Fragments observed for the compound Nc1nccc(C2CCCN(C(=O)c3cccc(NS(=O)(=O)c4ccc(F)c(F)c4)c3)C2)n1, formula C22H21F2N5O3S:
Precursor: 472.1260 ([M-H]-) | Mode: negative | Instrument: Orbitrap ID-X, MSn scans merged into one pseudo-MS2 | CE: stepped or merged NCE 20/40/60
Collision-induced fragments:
{"data": {"148.0880": 1000, "129.0158": 890, "113.0209": 749, "41.0144": 564, "89.0034": 457, "92.0255": 445, "93.0147": 406, "61.0084": 227, "176.9826": 197, "472.1263": 174, "73.0084": 162, "50.0035": 105, "121.0772": 99, "177.0520": 91, "132.0568": 80, "109.0096": 61, "67.0300": 58, "296.1512": 51, "65.0145": 40, "135.0562": 30}}
